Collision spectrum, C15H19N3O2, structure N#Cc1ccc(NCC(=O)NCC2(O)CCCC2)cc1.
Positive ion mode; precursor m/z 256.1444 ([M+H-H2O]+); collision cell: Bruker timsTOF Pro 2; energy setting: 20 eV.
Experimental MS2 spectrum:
79.0551 [3] C6H7+
81.0703 [34] C6H9+
98.0972 [38] C6H12N+
131.0612 [100] C8H7N2+
176.0826 [42] C9H10N3O+
256.1453 [22] C15H18N3O+
